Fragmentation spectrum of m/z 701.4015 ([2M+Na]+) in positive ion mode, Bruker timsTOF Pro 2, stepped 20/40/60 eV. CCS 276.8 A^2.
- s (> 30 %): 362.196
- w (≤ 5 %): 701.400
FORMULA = C19H25N5O
FRAGMENTS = 362.196 C19H25N5NaO+
SMILES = Cc1c(C(=O)N2CC(C)Cc3ccccc32)nnn1C1CCNCC1
